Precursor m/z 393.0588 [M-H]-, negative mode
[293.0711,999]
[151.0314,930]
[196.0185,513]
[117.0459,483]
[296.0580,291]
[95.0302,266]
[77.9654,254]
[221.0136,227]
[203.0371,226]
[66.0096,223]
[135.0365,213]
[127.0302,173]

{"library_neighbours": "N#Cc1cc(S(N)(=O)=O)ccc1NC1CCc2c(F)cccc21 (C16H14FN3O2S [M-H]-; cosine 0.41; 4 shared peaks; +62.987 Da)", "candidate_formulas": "C15H12F2N6O3S (+0.3 ppm), C11H17F3N2O8S (+0.8 ppm), C19H13F3O6 (-0.9 ppm), C15H20FO7PS (+2.4 ppm), C10H16F2N2O12 (-2.7 ppm); 107 CHNOPSFCl formulas within 5 ppm", "formula": "C15H12F2N6O3S", "class": "Benzenoids > Benzene and substituted derivatives > Benzenesulfonamides", "groups": "aniline nitrogen; sulfonamide; benzene ring; aryl fluoride", "smiles": "Nc1nc(Nc2ccc(S(N)(=O)=O)cc2)nn1C(=O)c1c(F)cccc1F", "instrument": "Orbitrap ID-X", "collision_energy": "60% (normalized)"}
